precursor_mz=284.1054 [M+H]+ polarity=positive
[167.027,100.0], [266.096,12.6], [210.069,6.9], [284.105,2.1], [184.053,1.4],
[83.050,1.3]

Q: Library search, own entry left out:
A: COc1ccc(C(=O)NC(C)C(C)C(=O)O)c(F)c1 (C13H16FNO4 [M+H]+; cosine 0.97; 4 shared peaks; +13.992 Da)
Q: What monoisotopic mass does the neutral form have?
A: 283.0975
Q: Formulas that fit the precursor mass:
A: C13H10FN7 (-0.2 ppm), C14H18ClNO3 (+2.1 ppm), C8H19ClN5O2P (+5.8 ppm), C7H14F5N3O3 (+9.2 ppm); 30 CHNOPSFCl formulas within 10 ppm
Q: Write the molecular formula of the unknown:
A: C14H18ClNO3
Q: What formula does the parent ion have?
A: C14H19ClNO3+
Q: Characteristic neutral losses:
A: H2O (water) to 266.096
Q: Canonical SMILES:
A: Cc1cc(Cl)c(C(=O)NC(C)C(C)C(=O)O)cc1C
Q: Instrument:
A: Bruker timsTOF Pro 2
Q: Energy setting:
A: 20 eV
Q: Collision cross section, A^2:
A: 162.5
